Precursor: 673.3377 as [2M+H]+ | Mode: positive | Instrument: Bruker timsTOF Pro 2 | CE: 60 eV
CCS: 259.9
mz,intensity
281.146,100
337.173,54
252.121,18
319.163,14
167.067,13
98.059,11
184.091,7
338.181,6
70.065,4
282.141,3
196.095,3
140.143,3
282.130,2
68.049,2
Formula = C18H22F2N2O2
Rdbe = 8
Name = 1-{3-[2-(3,4-difluorophenyl)pyrrolidine-1-carbonyl]pyrrolidin-1-yl}propan-1-one
Smiles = CCC(=O)N1CCC(C(=O)N2CCCC2c2ccc(F)c(F)c2)C1
